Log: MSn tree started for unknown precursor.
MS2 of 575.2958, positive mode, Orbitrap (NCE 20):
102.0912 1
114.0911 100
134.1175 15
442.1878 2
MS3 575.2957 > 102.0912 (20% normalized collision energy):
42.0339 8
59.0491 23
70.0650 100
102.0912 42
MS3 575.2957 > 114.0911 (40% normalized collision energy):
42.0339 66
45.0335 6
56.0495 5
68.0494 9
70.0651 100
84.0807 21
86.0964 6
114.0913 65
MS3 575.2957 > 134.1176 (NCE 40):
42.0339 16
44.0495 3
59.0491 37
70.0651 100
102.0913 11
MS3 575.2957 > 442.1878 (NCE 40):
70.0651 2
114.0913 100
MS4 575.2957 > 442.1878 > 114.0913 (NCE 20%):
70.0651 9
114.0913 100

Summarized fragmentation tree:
C30H43N2O9+ -(C25H31NO8)-> C5H12NO+
C30H43N2O9+ -(C24H31NO8)-> C6H12NO+
C30H43N2O9+ -(C24H27NO7)-> C6H16NO2+
C30H43N2O9+ -(C6H15NO2)-> C24H28NO7+ -(C18H16O6)-> C6H12NO+
Adduct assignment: [M+H]+
What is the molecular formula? C30H42N2O9
Structure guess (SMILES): CCc1c(O)cc(O)c(C(=O)c2ccc(OCCN3CCOCC3)c(OC)c2)c1CC(=O)N(CCOC)CCOC
